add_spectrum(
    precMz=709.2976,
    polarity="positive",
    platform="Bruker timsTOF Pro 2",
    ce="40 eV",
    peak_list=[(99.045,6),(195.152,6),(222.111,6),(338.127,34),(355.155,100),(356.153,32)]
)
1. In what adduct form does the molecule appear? [2M+H]+
2. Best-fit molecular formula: C16H23ClN4O3
3. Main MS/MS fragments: 338.127 C16H21ClN3O3+; 99.045 C5H7O2+
4. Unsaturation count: 7
5. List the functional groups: amide; piperidine; pyrazole; aryl chloride
6. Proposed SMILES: Cn1ncc(Cl)c1C(=O)N1CCC(CC2OCCC2C(N)=O)CC1
7. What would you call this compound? (2R,3R)-2-{[1-(4-chloro-1-methyl-1H-pyrazole-5-carbonyl)piperidin-4-yl]methyl}oxolane-3-carboxamide
